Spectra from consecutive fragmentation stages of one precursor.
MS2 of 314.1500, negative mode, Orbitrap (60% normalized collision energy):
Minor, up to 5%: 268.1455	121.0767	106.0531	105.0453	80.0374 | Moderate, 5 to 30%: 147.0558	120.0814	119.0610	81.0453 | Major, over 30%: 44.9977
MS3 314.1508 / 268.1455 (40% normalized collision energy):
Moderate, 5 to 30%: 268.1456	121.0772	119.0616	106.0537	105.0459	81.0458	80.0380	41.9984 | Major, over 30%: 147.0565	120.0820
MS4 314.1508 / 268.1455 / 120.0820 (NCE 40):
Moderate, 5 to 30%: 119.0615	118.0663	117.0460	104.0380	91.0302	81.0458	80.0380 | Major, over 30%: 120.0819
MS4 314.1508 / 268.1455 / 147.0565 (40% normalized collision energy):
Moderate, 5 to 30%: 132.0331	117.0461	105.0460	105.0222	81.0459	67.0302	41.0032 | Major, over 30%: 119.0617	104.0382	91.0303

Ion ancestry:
C17H20N3O3-, minus CH2O2 gives C16H18N3O-, minus C8H8N2O gives C8H10N-
C17H20N3O3-, minus CH2O2 gives C16H18N3O-, minus C8H11N gives C8H7N2O-
{"adduct": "[M+HCOO]-", "formula": "C16H19N3O", "smiles": "N(C(=O)C1CC1c1cncn1C)c1ccc(C)c(C)c1"}
